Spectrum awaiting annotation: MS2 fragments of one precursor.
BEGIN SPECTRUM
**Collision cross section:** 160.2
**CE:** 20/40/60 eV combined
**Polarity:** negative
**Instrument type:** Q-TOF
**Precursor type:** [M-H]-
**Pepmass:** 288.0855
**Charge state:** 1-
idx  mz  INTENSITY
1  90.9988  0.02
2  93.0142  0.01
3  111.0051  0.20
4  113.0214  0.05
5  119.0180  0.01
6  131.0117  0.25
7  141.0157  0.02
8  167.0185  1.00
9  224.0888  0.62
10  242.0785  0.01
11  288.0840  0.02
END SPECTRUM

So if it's [M-H]-, the molecule itself is 288.0855 + 1.0073 = 289.0928 Da.
Q: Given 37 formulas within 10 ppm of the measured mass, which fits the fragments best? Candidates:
C13H14F3NO3 +0.7 ppm, 100%
C10H15N3O7 +6.1 ppm, 98%
C11H14ClF2N5 +7.6 ppm, 99%
C11H11F4N5 -7.9 ppm, 99%
C9H10F3N7O +10.0 ppm, 99%
Scoring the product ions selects C13H14F3NO3 (mass error +0.7 ppm, RDBE 6).
Formulas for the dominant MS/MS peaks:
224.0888 C12H12F2NO-, loss of CHFO2
167.0185 C8H3F2NO-, loss of C5H10FO2
131.0117 C6H2F3-, loss of C7H11NO3
113.0214 C6H3F2-, loss of C7H10FNO3
111.0051 C6HF2-, loss of C7H12FNO3
Substructures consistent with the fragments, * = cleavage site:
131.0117 *c1ccc(F)c(F)c1F
The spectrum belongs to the C13H14F3NO3 compound CCC(C)N(CC(=O)O)C(=O)c1ccc(F)c(F)c1F.
